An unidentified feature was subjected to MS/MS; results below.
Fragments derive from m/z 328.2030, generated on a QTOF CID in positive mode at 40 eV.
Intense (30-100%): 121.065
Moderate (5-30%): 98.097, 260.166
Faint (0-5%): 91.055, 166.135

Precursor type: [M+H]+. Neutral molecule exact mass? 327.1947. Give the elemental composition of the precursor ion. C19H26N3O2+. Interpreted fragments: 260.166 C16H22NO2+, 121.065 C8H9O+, 98.097 C6H12N+. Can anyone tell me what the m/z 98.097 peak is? C6H12N+. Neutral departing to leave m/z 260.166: C3H4N2. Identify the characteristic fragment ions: 121.065 = methoxybenzyl. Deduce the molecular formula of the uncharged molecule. C19H25N3O2. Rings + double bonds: 9. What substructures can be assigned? amide, methoxy, benzene ring, piperidine, pyrazole. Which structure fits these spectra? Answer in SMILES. COc1ccc(CCC(=O)N2CCCCC2Cn2cccn2)cc1.
